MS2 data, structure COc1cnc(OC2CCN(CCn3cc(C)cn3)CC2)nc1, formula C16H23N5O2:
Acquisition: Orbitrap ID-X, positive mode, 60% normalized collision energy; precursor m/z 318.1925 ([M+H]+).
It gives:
High, above 30% of base peak: 55.0543; 81.0700; 110.0967
Mid, 5-30%: 56.0496; 67.0543; 68.0496; 69.0574; 79.0544; 82.0653
Low, below 5%: 42.0340; 54.0339; 69.0700; 108.0811; 109.0764; 127.0506
